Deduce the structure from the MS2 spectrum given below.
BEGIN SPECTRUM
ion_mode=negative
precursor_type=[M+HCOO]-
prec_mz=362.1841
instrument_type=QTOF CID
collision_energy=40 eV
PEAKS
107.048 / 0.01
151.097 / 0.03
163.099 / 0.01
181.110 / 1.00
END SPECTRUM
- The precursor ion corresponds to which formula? C17H24N5O4-
- Fragment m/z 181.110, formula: C8H13N4O-
- State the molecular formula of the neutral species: C16H23N5O2
- Which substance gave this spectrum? N-methyl-2-propyl-N-{[(2S,3S)-3-(1H-1,2,4-triazol-5-yl)oxolan-2-yl]methyl}-1H-pyrrole-3-carboxamide
- Top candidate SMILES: CCCc1[nH]ccc1C(=O)N(C)CC1OCCC1c1ncn[nH]1
